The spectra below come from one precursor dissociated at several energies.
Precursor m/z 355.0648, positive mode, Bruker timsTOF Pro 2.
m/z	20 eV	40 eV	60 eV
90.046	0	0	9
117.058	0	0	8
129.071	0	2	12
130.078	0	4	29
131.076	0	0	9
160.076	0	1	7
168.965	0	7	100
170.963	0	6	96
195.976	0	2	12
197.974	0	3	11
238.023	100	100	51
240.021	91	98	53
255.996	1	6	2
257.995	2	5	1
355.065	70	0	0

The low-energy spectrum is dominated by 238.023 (C11H13BrN+), the high-energy spectrum by 168.965 (C7H6Br+).
1. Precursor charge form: [M+H]+
2. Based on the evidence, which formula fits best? C15H19BrN2O3
3. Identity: 2-[2-(3-bromophenyl)-N-methyl-2-(pyrrolidin-1-yl)acetamido]acetic acid
4. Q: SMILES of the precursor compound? CN(CC(=O)O)C(=O)C(c1cccc(Br)c1)N1CCCC1
